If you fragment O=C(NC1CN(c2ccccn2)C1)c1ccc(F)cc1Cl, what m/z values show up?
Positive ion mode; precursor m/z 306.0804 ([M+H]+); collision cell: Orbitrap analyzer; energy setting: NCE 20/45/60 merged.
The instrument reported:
|m/z|相対強度|帰属|
|---:|---:|---:|
|306.0800|100|C15H14ClFN3O+|
|133.0757|64|C8H9N2+|
|156.9848|32|C7H3ClFO+|
|107.0600|27|C6H7N2+|
|96.0440|15||
|132.0679|4|C8H8N2+|
|134.0598|4||
|151.0863|4||
